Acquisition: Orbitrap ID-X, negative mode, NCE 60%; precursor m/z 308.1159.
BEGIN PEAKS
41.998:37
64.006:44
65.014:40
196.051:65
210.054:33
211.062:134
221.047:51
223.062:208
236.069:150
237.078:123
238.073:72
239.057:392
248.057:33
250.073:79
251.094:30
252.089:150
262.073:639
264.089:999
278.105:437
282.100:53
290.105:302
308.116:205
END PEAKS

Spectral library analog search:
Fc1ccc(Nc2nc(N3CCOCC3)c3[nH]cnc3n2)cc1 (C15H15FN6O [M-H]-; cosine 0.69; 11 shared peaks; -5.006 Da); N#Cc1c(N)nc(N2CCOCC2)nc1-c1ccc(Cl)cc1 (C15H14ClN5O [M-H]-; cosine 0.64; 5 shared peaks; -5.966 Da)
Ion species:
[M-H]-
Write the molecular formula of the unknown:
C16H15N5O2
Peak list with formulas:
290.105 C16H12N5O-; 278.105 C15H12N5O-; 264.089 C14H10N5O-; 262.073 C14H8N5O-; 252.089 C13H10N5O-; 250.073 C13H8N5O-; 237.078 C13H9N4O-; 223.062 C12H7N4O-
Diagnostic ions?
41.998 = cyanate
Annotated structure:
O1CCN(c2ncc3c(=O)nc(-c4ccccc4)[nH]c3n2)CC1
